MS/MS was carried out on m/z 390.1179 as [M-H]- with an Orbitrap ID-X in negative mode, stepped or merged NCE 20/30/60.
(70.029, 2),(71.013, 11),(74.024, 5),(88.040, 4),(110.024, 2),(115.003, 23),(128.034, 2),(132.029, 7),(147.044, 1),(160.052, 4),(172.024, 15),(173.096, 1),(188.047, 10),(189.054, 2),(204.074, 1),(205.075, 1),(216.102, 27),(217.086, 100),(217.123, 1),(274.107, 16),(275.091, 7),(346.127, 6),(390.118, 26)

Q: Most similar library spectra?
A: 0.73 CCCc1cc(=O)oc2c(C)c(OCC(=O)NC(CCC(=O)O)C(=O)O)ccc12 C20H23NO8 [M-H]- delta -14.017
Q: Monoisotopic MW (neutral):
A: 391.1267
Q: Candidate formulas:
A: C15H23ClFN5O2S (+1.7 ppm), C15H25F4NO2S2 (-2.8 ppm), C13H25ClF2N3O4P (+3.2 ppm), C19H21NO8 (-3.9 ppm), C12H21ClF3N5O4 (+4.5 ppm); 64 CHNOPSFCl formulas within 5 ppm
Q: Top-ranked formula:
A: C19H21NO8
Q: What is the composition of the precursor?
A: C19H20NO8-
Q: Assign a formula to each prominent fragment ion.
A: 274.107 C15H16NO4-, 217.086 C13H13O3-, 216.102 C13H14NO2-, 172.024 C6H6NO5-, 115.003 C4H3O4-
Q: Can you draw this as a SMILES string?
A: CCCc1cc(=O)oc2c(C)c(OCC(=O)NC(CC(=O)O)C(=O)O)ccc12
Q: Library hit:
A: EiM07-16913
